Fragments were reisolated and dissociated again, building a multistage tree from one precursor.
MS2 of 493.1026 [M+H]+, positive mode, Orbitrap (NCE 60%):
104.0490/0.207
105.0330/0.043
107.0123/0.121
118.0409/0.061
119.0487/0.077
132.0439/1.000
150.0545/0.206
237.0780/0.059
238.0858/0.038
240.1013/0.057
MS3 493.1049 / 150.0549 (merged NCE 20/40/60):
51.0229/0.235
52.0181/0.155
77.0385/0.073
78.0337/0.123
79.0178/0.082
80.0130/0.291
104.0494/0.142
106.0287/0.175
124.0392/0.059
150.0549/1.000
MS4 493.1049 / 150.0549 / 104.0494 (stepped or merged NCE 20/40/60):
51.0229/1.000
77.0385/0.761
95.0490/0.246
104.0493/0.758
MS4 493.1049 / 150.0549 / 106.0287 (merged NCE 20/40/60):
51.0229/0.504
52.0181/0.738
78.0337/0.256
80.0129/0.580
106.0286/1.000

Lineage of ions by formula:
C23H20F3N2O5S+, minus C15H12F3NO3S gives C8H8NO2+, minus CH2O2 gives C7H6N+
C23H20F3N2O5S+, minus C15H12F3NO3S gives C8H8NO2+, minus C2H4O gives C6H4NO+
Q: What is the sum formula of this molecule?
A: C23H19F3N2O5S
Q: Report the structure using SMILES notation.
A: O=C(Nc1ccc2c(c1)OCCO2)c1ccc(CNS(=O)(=O)c2cccc(C(F)(F)F)c2)cc1
